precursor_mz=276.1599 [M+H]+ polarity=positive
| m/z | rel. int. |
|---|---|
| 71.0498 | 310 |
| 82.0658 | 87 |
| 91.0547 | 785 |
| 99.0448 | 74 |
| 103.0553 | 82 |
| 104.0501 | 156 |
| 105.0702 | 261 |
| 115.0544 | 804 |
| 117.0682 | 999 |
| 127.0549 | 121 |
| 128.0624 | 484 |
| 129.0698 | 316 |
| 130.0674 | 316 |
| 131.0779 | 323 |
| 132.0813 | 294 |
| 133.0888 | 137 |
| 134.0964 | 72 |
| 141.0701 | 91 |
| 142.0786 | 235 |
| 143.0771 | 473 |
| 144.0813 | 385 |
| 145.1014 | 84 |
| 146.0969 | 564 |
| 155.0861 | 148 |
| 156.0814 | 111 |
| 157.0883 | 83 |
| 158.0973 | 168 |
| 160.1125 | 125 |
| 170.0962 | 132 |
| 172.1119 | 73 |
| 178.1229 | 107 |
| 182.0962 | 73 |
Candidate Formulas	C16H21NO3 (+1.7 ppm), C11H22ClN5O (+4.9 ppm), C10H22N5O2P (+5.5 ppm); 9 CHNOPSFCl formulas within 10 ppm
Formula	C16H21NO3
Groups	amide; methoxy; benzene ring; morpholine
Name	4-(1-methoxycyclopropanecarbonyl)-2-methyl-2-phenylmorpholine
Smiles	COC1(C(=O)N2CCOC(C)(c3ccccc3)C2)CC1
Instrument	Bruker timsTOF Pro 2
Collision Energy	40 eV
Ccs	160.0
